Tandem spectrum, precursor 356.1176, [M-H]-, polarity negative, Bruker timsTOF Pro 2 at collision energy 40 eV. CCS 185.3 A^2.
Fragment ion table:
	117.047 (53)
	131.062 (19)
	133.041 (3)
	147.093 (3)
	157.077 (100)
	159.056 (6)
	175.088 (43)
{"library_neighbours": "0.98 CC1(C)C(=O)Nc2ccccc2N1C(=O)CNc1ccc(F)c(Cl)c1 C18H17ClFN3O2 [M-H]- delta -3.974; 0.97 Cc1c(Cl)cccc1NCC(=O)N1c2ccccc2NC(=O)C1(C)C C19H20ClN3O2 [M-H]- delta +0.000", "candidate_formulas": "C19H20ClN3O2 (+1.3 ppm), C15H26Cl2FNO3 (-7.0 ppm), C12H25ClN3O5P (+8.0 ppm), C11H21ClFN5O5 (+9.4 ppm); 71 CHNOPSFCl formulas within 10 ppm", "formula": "C19H20ClN3O2", "fragments": "175.088 C10H11N2O-, 157.077 C10H9N2-, 117.047 C7H5N2-", "groups": "amide, lactam, aniline nitrogen, benzene ring, aryl chloride", "smiles": "Cc1ccc(Cl)cc1NCC(=O)N1c2ccccc2NC(=O)C1(C)C"}
